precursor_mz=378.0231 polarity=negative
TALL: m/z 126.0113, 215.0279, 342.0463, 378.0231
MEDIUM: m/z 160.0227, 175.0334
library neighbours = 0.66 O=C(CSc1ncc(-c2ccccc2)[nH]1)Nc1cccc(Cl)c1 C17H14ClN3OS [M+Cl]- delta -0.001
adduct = [M+Cl]-
neutral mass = 343.0546
formula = C17H14ClN3OS
fragments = 342.0463 C17H13ClN3OS-, 215.0279 C11H7N2OS-, 160.0227 C9H6NS-, 126.0113 C6H5ClN-
neutral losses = ClH (hydrogen chloride) to 342.0463
rdbe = 12
smiles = O=C(NCc1ccnc(-c2cccs2)c1)Nc1ccccc1Cl
instrument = Orbitrap ID-X, MSn scans merged into one pseudo-MS2
collision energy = NCE 15/20/40/60 merged
